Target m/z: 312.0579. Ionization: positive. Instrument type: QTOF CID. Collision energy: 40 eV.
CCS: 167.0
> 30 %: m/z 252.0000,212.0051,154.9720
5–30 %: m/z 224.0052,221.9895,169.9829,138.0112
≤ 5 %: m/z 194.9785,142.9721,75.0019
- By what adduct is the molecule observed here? [M+H]+
- Composition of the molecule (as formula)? C13H14ClN3O2S
- List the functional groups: amide; benzene ring; aryl chloride
- Give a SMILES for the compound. CC(C)OCC(=O)Nc1nsc(-c2ccccc2Cl)n1
- State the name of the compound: N-[5-(2-chlorophenyl)-1,2,4-thiadiazol-3-yl]-2-(propan-2-yloxy)acetamide
